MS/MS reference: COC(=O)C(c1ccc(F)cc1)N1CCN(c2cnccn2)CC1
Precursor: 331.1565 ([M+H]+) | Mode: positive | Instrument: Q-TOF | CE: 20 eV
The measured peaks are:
peak_list <- data.frame(m_z = c(96.0559, 122.0719, 139.0560, 163.0985, 167.0512, 271.1365, 311.1520, 331.1578),
  h = c(24, 42, 281, 86, 569, 305, 43, 999),
  assignment = c("C4H6N3+", NA, "C8H8FO+", NA, "C9H8FO2+", "C15H16FN4+", "C17H19N4O2+", "C17H20FN4O2+"))
Ion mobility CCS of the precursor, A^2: 178.1
